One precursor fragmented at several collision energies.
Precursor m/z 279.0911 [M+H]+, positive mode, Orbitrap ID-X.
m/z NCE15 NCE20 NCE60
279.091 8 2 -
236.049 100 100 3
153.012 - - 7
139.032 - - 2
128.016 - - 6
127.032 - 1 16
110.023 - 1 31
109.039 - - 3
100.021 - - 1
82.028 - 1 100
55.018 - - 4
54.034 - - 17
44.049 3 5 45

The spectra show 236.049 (C10H10N3O2S+) as the strongest signal at low energy, with 82.028 (C4H4NO+) taking its place at high energy.
FORMULA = C12H14N4O2S
SMILES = Cc1cc(C(=O)Nc2nc3c(s2)CN(C)CC3)on1
